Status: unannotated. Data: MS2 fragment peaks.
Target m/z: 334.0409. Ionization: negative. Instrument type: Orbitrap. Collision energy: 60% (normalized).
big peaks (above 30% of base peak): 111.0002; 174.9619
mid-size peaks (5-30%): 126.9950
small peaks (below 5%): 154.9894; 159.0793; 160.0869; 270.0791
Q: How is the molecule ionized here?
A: [M-H]-
Q: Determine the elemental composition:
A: C15H14ClN3O2S
Q: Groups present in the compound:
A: aniline nitrogen; sulfonamide; benzene ring; imidazole; aryl chloride
Q: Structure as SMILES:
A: Cc1cc2nc(NS(=O)(=O)c3ccc(Cl)cc3)[nH]c2cc1C
